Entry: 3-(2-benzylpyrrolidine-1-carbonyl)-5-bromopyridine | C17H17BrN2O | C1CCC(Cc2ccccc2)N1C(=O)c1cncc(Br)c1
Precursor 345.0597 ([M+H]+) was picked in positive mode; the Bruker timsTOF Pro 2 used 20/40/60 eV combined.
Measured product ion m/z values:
70.0653/11 <C4H8N+>
78.0339/6 <C5H4N+>
79.0417/8 <C5H5N+>
91.0544/21 <C7H7+>
115.0546/7 <C9H7+>
117.0702/25 <C9H9+>
130.9496/8
132.0817/6 <C9H10N+>
155.9451/17 <C5H3BrN+>
156.9522/9 <C5H4BrN+>
157.9602/16 <C5H5BrN+>
160.1128/100 <C11H14N+>
183.9397/25 <C6H3BrNO+>
185.9555/52 <C6H5BrNO+>
345.0601/93 <C17H18BrN2O+>
CCS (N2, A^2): 169.2
